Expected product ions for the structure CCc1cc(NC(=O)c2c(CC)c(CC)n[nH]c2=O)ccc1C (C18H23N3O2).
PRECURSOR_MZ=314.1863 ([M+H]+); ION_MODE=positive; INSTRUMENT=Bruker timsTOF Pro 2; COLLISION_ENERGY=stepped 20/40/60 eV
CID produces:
peaks <- data.frame(mass_to_charge = c(296.1763, 179.0822, 314.1872, 91.0549, 77.0392, 268.1447, 151.0872, 226.1214, 252.1134, 117.0704),
  y = c(100, 73, 13, 8, 5, 4, 4, 3, 3, 2),
  annotation = c("C18H22N3O+", "C9H11N2O2+", "C18H24N3O2+", "C7H7+", "C6H5+", "C16H18N3O+", "C8H11N2O+", NA, "C15H14N3O+", "C9H9+"))
